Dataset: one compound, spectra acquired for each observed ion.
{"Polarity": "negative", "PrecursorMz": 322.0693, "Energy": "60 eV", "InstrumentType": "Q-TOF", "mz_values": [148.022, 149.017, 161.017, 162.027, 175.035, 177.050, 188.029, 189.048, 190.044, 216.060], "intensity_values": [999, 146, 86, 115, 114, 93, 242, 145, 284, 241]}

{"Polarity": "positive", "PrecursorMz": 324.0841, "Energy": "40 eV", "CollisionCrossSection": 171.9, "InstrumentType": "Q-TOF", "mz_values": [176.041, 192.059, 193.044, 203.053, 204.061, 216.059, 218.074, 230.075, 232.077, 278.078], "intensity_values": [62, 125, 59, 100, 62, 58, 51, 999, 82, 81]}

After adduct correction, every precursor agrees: 323.0766 from 322.0693 as [M-H]-, 323.0768 from 324.0841 as [M+H]+.
FORMULA	C14H17N3O2S2
FRAGMENTS	from the [M-H]- precursor, 216.060 C11H10N3S-, 190.044 C9H8N3S-, 189.048 C10H9N2S-, 188.029 C9H6N3S-, 149.017 C7H5N2S-
SMILES	CSCCC(Nc1ncnc2sc3c(c12)CCC3)C(=O)O
